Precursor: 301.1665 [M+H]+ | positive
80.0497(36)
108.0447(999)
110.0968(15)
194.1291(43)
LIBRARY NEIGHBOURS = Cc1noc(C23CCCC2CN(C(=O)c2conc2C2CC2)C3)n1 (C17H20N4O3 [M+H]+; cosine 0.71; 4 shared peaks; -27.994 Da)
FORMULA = C16H20N4O2
FRAGMENTS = 194.1291 C10H16N3O+; 108.0447 C6H6NO+; 80.0497 C5H6N+
SMILES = Cc1noc(C23CCCC2CN(C(=O)c2cc[nH]c2C)C3)n1
INSTRUMENT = Bruker timsTOF Pro 2
COLLISION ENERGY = 40 eV
CCS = 166.6
